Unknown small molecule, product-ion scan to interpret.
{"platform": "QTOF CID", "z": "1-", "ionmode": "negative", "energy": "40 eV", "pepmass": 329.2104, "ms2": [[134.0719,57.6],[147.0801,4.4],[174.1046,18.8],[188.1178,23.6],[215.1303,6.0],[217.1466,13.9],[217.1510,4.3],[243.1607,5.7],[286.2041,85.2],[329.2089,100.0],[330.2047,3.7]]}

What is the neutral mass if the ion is [M-H]-? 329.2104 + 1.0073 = 330.2177 Da.
Formula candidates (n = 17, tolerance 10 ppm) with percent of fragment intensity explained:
C14H27FN6O2 -0.8 ppm, 76%
C15H31N4O2P -2.4 ppm, 66%
C17H26N6O +2.6 ppm, 96%
C16H30N2O5 +6.7 ppm, 86%
C14H30N6OS -7.6 ppm, 68%
Best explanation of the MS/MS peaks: C17H26N6O (+2.6 ppm, RDBE 8).
Interpretation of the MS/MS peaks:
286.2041 C16H24N5-, loss of isocyanic acid (CHNO)
217.1466 C12H17N4-, loss of C5H8N2O
188.1178 C11H14N3-, loss of C6H11N3O
174.1046 C10H12N3-, loss of C7H13N3O
134.0719 C7H8N3-, loss of C10H17N3O
Q: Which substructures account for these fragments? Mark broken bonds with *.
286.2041 *CCN(*)CCN1CC(c2nc(C3CC3)n[nH]2)C(C2CC2)C1
217.1466 *N1CC(c2nc(C3CC3)n[nH]2)C(C2CC2)C1
174.1046 *C(c1nc(C2CC2)n[nH]1)C(*)C1CC1
134.0719 *CC(*)c1nc(C2CC2)n[nH]1
These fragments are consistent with 1-{2-[(3R,4R)-3-cyclopropyl-4-(3-cyclopropyl-1H-1,2,4-triazol-5-yl)pyrrolidin-1-yl]ethyl}imidazolidin-2-one, C17H26N6O (N1CCN(CCN2CC(c3nc(C4CC4)n[nH]3)C(C3CC3)C2)C1=O).
